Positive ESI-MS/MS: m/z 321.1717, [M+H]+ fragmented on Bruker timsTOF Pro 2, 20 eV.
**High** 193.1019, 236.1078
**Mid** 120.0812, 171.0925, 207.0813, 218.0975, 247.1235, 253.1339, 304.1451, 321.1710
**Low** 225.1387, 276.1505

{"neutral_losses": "H3N (ammonia) to 304.1451", "formula": "C19H20N4O", "rdbe": "12", "groups": "amide, primary amine, benzene ring, pyrazole", "smiles": "NCc1cccc(CNC(=O)C(c2ccccc2)n2cccn2)c1"}
